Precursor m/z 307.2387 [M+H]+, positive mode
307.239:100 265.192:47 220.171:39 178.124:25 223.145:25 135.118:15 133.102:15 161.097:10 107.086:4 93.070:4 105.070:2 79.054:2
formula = C18H30N2O2
precursor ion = C18H31N2O2+
neutral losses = C3H6 (propene) to 265.192
groups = amide
smiles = CCCNC(=O)C12CC3CC(C1)CC(C(=O)NCCC)(C3)C2
instrument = Bruker timsTOF Pro 2
collision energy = 40 eV
ccs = 181.3
